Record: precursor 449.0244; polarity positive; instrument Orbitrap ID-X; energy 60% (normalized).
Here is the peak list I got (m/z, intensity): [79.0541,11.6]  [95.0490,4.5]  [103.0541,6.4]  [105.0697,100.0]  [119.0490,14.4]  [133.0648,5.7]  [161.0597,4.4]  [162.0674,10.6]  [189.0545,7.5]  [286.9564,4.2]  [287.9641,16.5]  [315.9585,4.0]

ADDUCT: [M+H]+
FORMULA: C20H17IO4
SMILES: Cc1ccc(C(=O)COc2ccc3c(C)c(C)c(=O)oc3c2I)cc1
